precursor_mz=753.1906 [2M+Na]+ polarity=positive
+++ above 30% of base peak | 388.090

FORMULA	C20H16FN3OS
INSTRUMENT	Bruker timsTOF Pro 2
COLLISION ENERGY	20 eV
CCS	280.6
